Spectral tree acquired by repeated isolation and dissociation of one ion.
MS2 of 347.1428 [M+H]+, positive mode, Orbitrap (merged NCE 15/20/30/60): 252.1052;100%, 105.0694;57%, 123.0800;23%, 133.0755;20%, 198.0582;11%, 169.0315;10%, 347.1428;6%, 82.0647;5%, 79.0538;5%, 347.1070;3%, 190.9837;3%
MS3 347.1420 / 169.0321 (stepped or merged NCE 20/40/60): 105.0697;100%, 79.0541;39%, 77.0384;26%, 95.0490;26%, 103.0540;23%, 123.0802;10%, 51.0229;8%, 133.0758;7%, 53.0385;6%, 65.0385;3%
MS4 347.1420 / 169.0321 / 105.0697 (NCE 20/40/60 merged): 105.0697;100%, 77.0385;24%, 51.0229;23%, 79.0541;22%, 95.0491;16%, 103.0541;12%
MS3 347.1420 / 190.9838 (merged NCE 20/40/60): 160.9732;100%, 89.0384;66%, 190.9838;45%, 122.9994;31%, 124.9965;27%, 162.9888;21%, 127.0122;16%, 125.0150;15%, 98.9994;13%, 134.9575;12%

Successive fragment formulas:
C18H23N2O3S+, minus C10H14N2O gives C8H9O2S+, minus O2S gives C8H9+
So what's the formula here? C18H22N2O3S. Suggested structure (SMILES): Cc1ccc(S(=O)(=O)N2CCCC(Oc3ccncc3)C2)c(C)c1.
